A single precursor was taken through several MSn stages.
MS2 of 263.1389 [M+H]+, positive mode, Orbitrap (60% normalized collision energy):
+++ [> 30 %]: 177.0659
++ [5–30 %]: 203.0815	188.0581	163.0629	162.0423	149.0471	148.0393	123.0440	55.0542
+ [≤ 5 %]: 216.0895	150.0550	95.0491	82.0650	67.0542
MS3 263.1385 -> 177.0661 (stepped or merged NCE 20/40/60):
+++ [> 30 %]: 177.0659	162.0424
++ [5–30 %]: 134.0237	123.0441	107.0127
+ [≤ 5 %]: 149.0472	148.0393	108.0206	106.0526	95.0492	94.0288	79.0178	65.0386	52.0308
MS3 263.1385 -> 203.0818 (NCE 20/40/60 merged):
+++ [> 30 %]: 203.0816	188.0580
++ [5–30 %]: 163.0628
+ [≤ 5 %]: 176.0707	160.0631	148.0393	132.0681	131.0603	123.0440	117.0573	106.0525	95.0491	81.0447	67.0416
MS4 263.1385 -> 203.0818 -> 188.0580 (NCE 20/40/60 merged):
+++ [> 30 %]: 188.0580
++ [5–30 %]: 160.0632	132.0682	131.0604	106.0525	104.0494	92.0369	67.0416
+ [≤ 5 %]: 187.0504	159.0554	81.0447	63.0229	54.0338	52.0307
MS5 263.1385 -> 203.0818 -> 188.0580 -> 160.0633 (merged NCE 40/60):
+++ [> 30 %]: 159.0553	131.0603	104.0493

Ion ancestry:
C14H19N2O3+ -(C5H10O)-> C9H9N2O2+
C14H19N2O3+ -(C3H8O)-> C11H11N2O2+ -(CH3)-> C10H8N2O2+ -(CO)-> C9H8N2O+
1. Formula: C14H18N2O3
2. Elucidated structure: COc1ccc2oc(N3CCC(OC)CC3)nc2c1
